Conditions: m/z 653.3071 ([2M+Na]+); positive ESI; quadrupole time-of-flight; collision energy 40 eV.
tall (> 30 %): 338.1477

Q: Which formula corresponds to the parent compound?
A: C17H21N3O3
